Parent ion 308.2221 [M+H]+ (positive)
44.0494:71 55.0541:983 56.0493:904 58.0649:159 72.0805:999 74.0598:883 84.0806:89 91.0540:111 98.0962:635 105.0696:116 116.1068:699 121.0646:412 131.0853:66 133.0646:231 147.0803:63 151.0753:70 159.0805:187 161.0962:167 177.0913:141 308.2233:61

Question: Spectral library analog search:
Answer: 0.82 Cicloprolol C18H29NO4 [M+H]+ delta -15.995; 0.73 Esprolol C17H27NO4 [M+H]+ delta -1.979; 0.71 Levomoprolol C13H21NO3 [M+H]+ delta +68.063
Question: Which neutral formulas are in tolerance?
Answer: C18H29NO3 (+0.3 ppm), C15H30FNO4 (-3.5 ppm), C12H30N5O2P (+3.6 ppm); 6 CHNOPSFCl formulas within 5 ppm
Question: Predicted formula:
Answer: C18H29NO3
Question: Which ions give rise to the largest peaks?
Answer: 116.1068 C6H14NO+; 74.0598 C3H8NO+; 72.0805 C4H10N+; 56.0493 C3H6N+; 55.0541 C4H7+
Question: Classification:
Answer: Benzenoids > Phenols > Tyrosols and derivatives
Question: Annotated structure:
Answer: CC(C)NCC(O)COc1ccc(CCOCC2CC2)cc1
Question: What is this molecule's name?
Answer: Levobetaxolol
Question: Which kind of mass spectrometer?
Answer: Orbitrap ID-X
Question: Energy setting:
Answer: NCE 45
